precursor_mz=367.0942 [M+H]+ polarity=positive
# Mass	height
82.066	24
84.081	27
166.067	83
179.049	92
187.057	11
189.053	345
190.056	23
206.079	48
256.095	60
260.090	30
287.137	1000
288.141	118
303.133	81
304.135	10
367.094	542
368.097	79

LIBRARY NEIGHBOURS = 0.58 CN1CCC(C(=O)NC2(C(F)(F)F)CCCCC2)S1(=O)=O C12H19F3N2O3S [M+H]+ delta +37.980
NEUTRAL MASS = 366.0861
FORMULA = C14H17F3N2O4S
PRECURSOR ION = C14H18F3N2O4S+
NEUTRAL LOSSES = O2S (sulfur dioxide) to 303.133
NAME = 2-methyl-1,1-dioxo-N-{2-[2-(trifluoromethoxy)phenyl]ethyl}-1lambda6,2-thiazolidine-5-carboxamide
SMILES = CN1CCC(C(=O)NCCc2ccccc2OC(F)(F)F)S1(=O)=O
INSTRUMENT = Bruker timsTOF Pro 2
COLLISION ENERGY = 20 eV
CCS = 173.8
